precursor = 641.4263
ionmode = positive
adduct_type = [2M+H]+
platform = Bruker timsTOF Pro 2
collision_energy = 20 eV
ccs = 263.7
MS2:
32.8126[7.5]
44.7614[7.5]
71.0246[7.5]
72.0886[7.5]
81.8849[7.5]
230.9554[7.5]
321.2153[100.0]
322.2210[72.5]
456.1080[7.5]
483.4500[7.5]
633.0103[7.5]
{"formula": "C18H28N2O3", "smiles": "C1CCC(Oc2ccc(CNC(=O)CC(C)(C)N)cc2OC)C1"}
